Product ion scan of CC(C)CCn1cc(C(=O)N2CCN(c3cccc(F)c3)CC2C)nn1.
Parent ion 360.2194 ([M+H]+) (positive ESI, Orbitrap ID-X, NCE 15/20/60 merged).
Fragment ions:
**TALL (above 30% of base peak)** 140.1069	360.2200 [C19H27FN5O+]
**MEDIUM (5-30%)** 44.0494 [C2H6N+]	70.0284 [C3H4NO+]	80.0492 [C5H6N+]	122.0398 [C7H5FN+]	122.0598	154.1225	193.1136 [C11H14FN2+]	203.1067	219.0931 [C12H12FN2O+]	233.1089
